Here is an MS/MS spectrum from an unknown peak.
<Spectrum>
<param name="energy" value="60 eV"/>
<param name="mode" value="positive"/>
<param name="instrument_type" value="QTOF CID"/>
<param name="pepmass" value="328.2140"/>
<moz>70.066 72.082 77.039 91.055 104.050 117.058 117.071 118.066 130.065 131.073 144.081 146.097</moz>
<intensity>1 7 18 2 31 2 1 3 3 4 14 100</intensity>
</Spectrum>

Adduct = [M+H]+
Formula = C18H25N5O
Smiles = CN(C)CCn1ccc(NC(=O)C2CCCN2c2ccccc2)n1
